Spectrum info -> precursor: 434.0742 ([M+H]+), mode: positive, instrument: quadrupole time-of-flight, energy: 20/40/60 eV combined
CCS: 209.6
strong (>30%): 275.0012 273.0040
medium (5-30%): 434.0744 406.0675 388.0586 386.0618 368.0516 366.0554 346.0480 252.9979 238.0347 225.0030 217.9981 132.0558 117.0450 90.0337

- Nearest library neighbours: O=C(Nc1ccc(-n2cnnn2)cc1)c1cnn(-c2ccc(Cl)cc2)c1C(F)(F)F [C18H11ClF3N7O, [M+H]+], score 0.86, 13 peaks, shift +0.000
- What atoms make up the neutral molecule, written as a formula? C18H11ClF3N7O
- Precursor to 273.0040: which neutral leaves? C7H7N5
- SMILES: O=C(Nc1cccc(-n2cnnn2)c1)c1cnn(-c2ccc(Cl)cc2)c1C(F)(F)F
